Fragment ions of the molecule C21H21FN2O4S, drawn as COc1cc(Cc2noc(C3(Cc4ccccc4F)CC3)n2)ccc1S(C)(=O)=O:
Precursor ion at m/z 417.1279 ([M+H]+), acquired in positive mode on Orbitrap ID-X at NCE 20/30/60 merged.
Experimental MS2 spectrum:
> 109.0444 <100>
> 177.0709 <74>
> 149.0758 <73>
> 338.1423 <15>
> 129.0694 <14>
> 417.1273 <13>
> 147.0599 <11>
> 137.0594 <11>
> 134.0522 <10>
> 157.0646 <8>
> 121.0444 <7>
> 163.0866 <6>
> 135.0601 <5>
> 128.0616 <3>
> 162.0786 <3>
> 176.0631 <3>
